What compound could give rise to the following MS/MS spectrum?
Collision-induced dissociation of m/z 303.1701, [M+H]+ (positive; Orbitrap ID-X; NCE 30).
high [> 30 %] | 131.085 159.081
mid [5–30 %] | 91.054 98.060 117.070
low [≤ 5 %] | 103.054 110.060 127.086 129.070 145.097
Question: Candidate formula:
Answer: C17H22N2O3
Question: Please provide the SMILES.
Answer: NC(=O)C1(O)CCN(C(=O)C2(Cc3ccccc3)CC2)CC1
